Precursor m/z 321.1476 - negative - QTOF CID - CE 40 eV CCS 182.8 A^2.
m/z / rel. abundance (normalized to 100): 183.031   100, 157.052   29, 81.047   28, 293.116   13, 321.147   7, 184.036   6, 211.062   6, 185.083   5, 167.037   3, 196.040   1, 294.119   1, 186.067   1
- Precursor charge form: [M-H]-
- Elemental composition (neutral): C17H18N6O
- Functional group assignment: amide, nitrile, benzene ring, imidazole, pyrazole
- Proposed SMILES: CCn1nc(C)cc1C(=O)Nc1nc2cc(C#N)ccc2n1CC
- Assigned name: N-(5-cyano-1-ethyl-1H-1,3-benzodiazol-2-yl)-1-ethyl-3-methyl-1H-pyrazole-5-carboxamide
